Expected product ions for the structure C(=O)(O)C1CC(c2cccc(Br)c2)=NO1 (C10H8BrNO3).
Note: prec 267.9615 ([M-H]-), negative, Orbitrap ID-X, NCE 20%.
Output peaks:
41.0029/61%  43.0185/100%  78.9184/8%  223.9708/6%  267.9606/4%
